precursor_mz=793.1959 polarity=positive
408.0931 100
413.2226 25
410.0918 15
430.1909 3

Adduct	[2M+Na]+
Neutral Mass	385.1031
Formula	C18H19N5OS2
Instrument	Bruker timsTOF Pro 2
Collision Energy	20 eV
Ccs	276.0
